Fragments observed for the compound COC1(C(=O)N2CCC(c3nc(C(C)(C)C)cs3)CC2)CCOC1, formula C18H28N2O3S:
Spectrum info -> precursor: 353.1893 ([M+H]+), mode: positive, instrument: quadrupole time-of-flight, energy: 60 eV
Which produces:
mz:192.0850 rel:100
mz:208.1161 rel:85
mz:193.0922 rel:69
mz:166.0693 rel:58
mz:180.0845 rel:47
mz:181.0920 rel:32
mz:178.0696 rel:26
mz:142.0694 rel:26
CCS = 177.2
